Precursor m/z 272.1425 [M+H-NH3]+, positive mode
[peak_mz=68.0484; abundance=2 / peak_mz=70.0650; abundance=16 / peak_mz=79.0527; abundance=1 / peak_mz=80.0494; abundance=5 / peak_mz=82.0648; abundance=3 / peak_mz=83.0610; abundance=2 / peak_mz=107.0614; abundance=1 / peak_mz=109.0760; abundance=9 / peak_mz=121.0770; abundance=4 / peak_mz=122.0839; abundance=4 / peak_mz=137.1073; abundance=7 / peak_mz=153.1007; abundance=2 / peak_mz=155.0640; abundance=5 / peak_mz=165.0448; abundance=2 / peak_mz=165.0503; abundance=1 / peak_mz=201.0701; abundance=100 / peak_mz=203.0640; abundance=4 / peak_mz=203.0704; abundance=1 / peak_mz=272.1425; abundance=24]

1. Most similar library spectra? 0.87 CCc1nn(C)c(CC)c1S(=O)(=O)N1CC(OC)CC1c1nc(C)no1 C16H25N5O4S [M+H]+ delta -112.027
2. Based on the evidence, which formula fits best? C12H24N4O2S
3. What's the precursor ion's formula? C12H22N3O2S+
4. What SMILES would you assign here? CCc1c(S(=O)(=O)N(C)C(C)CN)c(CC)nn1C
5. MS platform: Bruker timsTOF Pro 2
6. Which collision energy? stepped 20/40/60 eV
7. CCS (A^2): 156.3
